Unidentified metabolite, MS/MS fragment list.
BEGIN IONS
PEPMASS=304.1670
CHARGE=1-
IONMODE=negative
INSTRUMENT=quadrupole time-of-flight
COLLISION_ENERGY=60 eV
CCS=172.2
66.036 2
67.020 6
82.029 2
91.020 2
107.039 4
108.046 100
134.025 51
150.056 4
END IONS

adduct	[M-H]-
formula	C16H23N3O3
smiles	N(CCOc1cccc(NC(C)=O)c1)C(=O)NC1CCCC1
